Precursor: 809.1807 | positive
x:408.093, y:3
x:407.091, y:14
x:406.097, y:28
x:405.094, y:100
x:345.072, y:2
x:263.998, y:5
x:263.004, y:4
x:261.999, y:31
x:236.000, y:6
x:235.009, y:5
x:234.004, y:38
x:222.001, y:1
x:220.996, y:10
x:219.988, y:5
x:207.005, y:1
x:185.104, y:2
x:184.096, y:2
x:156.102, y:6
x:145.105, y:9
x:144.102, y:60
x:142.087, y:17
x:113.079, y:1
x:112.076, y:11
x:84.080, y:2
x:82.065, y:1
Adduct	[2M+H]+
Neutral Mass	404.0864
Formula	C19H20N2O4S2
Precursor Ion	C38H41N4O8S4+
Fragments	261.999 C12H8NO2S2+, 234.004 C11H8NOS2+, 144.102 C7H14NO2+, 142.087 C7H12NO2+, 112.076 C6H10NO+
Smiles	COC(=O)C1CCN(C(=O)COc2cc3sc(C)nc3c3sccc23)CC1
Instrument	Bruker timsTOF Pro 2
Collision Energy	60 eV
Ccs	275.8
